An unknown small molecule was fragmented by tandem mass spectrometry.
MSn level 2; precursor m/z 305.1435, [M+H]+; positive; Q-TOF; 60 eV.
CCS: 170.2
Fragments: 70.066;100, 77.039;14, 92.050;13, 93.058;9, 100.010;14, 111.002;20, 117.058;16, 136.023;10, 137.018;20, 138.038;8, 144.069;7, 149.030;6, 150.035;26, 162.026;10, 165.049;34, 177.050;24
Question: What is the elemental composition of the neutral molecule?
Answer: C15H20N4OS
Question: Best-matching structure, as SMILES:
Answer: CNC(=O)C1CCCN1Cc1c(C2CC2)nc2sccn12
